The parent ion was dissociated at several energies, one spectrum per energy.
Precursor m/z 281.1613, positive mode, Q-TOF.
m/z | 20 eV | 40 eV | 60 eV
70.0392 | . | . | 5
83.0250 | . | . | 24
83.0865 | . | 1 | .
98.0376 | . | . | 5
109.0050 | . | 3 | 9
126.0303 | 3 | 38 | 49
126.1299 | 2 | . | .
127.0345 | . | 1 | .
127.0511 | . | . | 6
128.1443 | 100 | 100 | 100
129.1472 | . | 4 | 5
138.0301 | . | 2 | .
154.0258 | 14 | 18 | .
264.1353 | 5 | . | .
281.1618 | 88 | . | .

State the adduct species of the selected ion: [M+H]+. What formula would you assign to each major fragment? 154.0258 C5H4N3O3+; 128.1443 C8H18N+; 126.0303 C4H4N3O2+; 83.0250 C3H3N2O+. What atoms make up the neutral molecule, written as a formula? C13H20N4O3. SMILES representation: CC(C)C1CCN(C(=O)c2[nH]c(=O)[nH]c(=O)c2N)CC1. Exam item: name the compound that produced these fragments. 5-amino-6-[4-(propan-2-yl)piperidine-1-carbonyl]-1,2,3,4-tetrahydropyrimidine-2,4-dione.
